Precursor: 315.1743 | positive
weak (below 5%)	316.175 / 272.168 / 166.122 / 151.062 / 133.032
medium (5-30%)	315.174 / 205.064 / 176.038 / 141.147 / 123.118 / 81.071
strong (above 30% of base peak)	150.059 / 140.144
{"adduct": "[M+H]+", "candidate_formulas": "C13H20F2N6O (+1.1 ppm), C15H26N2O3S (+1.9 ppm), C8H23FN8O2S (+6.9 ppm); 32 CHNOPSFCl formulas within 10 ppm", "formula": "C15H26N2O3S", "fragments": "205.064 C7H13N2O3S+, 176.038 C6H10NO3S+, 150.059 C5H12NO2S+, 140.144 C9H18N+, 133.032 C5H9O2S+, 123.118 C9H15+, 81.071 C6H9+", "smiles": "O=C(NCC1CCCS1(=O)=O)NC1CC1C1CCCCC1", "instrument": "Bruker timsTOF Pro 2", "collision_energy": "20 eV", "ccs": "174.9"}
